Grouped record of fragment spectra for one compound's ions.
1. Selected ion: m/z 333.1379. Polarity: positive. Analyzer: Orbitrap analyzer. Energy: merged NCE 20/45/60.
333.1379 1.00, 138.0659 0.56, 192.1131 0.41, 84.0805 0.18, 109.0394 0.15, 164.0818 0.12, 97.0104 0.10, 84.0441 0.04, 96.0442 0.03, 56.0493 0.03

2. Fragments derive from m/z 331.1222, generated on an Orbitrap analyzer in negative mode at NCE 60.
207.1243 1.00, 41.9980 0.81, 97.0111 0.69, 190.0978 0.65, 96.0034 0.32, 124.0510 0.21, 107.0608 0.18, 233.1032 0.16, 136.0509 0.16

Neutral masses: 332.1306 from 333.1379 as [M+H]+; 332.1295 from 331.1222 as [M-H]-.
Identify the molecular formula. C16H20N4O2S. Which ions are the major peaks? from the [M+H]+ precursor, 192.1131 C10H14N3O+, 164.0818 C8H10N3O+, 138.0659 C6H8N3O+, 109.0394 C5H5N2O+, 84.0805 C5H10N+. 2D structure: Cc1cc(=O)nc(N2CCC(NC(=O)Cc3cccs3)CC2)[nH]1.
